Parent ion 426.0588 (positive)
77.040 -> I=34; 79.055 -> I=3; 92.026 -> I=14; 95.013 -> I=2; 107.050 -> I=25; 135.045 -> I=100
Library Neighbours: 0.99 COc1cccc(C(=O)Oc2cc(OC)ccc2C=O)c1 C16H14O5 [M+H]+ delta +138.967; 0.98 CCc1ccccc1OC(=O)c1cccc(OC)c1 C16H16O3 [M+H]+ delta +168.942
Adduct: [M+H]+
Neutral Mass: 425.0504
Candidate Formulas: C12H15Cl2F2N9S (-0.2 ppm), C20H15N3O4S2 (+2.6 ppm), C17H13F2N3O6S (+5.2 ppm); 264 CHNOPSFCl formulas within 10 ppm
Formula: C20H15N3O4S2
Name: N-[2-(4-methoxybenzamido)-4-(thiophen-2-yl)-1,3-thiazol-5-yl]furan-2-carboxamide
Smiles: COc1ccc(C(=O)Nc2nc(-c3cccs3)c(NC(=O)c3ccco3)s2)cc1
Instrument: Bruker timsTOF Pro 2
Collision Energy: 60 eV
Ccs: 282.7
